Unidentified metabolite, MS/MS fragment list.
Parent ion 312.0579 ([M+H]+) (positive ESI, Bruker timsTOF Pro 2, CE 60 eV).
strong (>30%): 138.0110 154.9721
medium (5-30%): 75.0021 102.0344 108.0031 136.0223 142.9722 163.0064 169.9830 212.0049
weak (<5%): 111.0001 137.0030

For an [M+H]+ ion, the uncharged species has mass 312.0579 - 1.0073 = 311.0506 Da.
There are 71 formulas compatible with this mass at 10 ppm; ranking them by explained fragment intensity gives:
C12H14N3O3PS +4.1 ppm, 100%
C13H14ClN3O2S +3.5 ppm, 99%
C9H15FN3O4PS +0.4 ppm, 96%
C8H11F2N5O4S +2.1 ppm, 96%
While C13H14ClN3O2S and C12H14N3O3PS explain an equal share of the peaks, the assignment goes to C13H14ClN3O2S (+3.5 ppm, RDBE 8).
Peak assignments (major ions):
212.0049 C8H7ClN3S+, loss of C5H8O2
111.0001 C6H4Cl+, loss of C7H11N3O2S
Final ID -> CC(C)OCC(=O)Nc1nsc(-c2ccccc2Cl)n1 | C13H14ClN3O2S
